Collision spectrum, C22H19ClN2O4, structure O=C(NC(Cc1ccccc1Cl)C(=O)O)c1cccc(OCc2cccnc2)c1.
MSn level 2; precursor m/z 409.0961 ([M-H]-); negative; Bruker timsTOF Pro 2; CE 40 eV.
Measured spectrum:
intense [>30%]: 121.065 [C8H9O-] / 125.016 [C7H6Cl-] / 148.040 [C8H6NO2-] | moderate [5-30%]: 114.055 / 137.016 [C8H6Cl-] / 160.039 [C9H6NO2-] / 241.119 / 272.048 [C15H11ClNO2-]
Collision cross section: 204.2
